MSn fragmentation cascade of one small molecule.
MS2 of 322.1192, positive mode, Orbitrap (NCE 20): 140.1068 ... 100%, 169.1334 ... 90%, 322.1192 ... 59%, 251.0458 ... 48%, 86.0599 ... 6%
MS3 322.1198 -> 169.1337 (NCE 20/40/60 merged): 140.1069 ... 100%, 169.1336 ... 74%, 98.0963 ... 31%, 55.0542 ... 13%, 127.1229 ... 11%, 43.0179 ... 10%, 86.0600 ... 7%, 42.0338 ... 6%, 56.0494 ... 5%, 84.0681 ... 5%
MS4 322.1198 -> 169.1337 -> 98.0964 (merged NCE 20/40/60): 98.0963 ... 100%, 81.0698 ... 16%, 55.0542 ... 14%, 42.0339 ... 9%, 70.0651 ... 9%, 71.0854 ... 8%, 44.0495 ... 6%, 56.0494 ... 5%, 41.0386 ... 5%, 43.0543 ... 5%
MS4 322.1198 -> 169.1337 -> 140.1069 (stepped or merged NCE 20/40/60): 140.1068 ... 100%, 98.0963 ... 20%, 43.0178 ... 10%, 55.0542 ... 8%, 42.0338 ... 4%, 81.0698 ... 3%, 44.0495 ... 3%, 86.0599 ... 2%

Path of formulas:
C13H19F3N3OS+ -(C4H2F3NS)-> C9H17N2O+ -(C3H5NO)-> C6H12N+
C13H19F3N3OS+ -(C4H2F3NS)-> C9H17N2O+ -(CH3N)-> C8H14NO+
adduct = [M+H]+
formula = C13H18F3N3OS
smiles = C(C)(=O)N1CCN(Cc2ncc(C(F)(F)F)s2)C(C)(C)C1
